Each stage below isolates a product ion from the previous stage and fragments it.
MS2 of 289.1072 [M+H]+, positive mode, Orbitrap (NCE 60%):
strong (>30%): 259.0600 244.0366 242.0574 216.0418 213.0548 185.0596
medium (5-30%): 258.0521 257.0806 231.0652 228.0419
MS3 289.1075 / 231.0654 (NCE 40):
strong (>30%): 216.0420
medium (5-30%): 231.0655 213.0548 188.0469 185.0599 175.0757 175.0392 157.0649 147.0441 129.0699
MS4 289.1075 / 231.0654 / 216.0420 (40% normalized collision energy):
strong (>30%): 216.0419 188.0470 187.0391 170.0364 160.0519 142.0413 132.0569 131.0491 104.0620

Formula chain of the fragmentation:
C16H17O5+, minus C3H6O gives C13H11O4+, minus CH3 gives C12H8O4+
FORMULA: C16H16O5
CLASS: Pyranocoumarins
SMILES: COc1c2c(c(OC)c3oc(=O)ccc13)OC(C)(C)C=C2
NAME: Racemosin
REPORTED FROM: Atalantia racemosa, Atalantia ceylanica
